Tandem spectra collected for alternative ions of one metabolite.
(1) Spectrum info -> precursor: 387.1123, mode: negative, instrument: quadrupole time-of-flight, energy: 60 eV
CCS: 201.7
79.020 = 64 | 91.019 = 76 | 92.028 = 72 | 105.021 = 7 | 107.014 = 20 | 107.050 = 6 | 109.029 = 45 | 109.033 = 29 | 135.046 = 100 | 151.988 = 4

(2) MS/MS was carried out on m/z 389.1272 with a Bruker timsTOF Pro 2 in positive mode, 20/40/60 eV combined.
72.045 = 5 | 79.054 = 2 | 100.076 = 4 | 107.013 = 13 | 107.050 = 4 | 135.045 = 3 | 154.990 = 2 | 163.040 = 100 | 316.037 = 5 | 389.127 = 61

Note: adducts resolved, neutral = 388.1196 from 387.1123 as [M-H]-; 388.1199 from 389.1272 as [M+H]+.
Chemical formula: C20H21ClN2O4
What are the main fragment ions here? from the [M+H]+ precursor, 316.037 C16H11ClNO4+, 163.040 C9H7O3+, 107.013 C6H3O2+, 100.076 C5H10NO+, 72.045 C3H6NO+
Structure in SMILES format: CCN(CC)C(=O)c1ccc(NC(=O)c2cccc3c2OCCO3)cc1Cl
